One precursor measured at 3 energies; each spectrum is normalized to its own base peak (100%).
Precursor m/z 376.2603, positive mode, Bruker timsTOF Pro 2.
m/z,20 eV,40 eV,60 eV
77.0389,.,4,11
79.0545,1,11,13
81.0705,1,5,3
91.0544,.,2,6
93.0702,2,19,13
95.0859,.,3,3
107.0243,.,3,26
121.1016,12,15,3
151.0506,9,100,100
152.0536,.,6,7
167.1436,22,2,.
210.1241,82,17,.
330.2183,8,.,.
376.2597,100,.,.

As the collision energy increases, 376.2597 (C21H34N3O3+) gives way to 151.0506 (C7H7N2O2+) as the dominant ion.
Q: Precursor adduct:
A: [M+H]+
Q: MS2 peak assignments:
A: 210.1241 C10H16N3O2+, 167.1436 C11H19O+, 151.0506 C7H7N2O2+, 121.1016 C9H13+, 107.0243 C5H3N2O+, 93.0702 C7H9+, 79.0545 C6H7+, 77.0389 C6H5+
Q: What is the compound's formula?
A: C21H33N3O3
Q: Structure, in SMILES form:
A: CCCN(C(=O)c1cn2c(n1)COCC2)C1CC(OCC)C12CCCCC2
Q: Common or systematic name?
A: N-{3-ethoxyspiro[3.5]nonan-1-yl}-N-propyl-5H,6H,8H-imidazo[2,1-c][1,4]oxazine-2-carboxamide
